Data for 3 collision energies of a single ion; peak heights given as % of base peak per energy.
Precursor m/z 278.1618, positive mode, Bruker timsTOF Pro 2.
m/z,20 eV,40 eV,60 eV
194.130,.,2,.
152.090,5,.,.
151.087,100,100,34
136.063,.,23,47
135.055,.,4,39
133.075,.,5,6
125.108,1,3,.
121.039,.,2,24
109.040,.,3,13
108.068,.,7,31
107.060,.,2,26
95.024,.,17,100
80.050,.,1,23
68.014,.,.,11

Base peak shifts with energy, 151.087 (C8H11N2O+) first, then 95.024 (C4H3N2O+) at the top of the ramp.
ADDUCT	[M+H]+
FRAGMENTS	151.087 C8H11N2O+, 135.055 C7H7N2O+, 121.039 C6H5N2O+, 109.040 C5H5N2O+, 108.068 C6H8N2+, 107.060 C6H7N2+, 95.024 C4H3N2O+, 68.014 C3H2NO+
FORMULA	C13H19N5O2
NAME	3-tert-butyl-N-[1-(5-methyl-1,2,4-oxadiazol-3-yl)ethyl]-1H-pyrazole-4-carboxamide
SMILES	Cc1nc(C(C)NC(=O)c2c[nH]nc2C(C)(C)C)no1
